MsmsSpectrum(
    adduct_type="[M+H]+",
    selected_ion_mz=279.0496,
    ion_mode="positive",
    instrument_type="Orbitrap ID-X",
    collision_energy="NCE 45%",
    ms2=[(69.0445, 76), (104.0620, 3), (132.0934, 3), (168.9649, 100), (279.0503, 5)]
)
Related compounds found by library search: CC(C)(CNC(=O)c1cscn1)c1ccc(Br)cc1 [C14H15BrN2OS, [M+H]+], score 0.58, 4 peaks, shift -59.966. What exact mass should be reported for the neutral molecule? 278.0419. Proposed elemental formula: C13H15BrN2. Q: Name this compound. Heme Oxygenase-1-IN-1. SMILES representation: Brc1ccc(CCCCn2ccnc2)cc1.
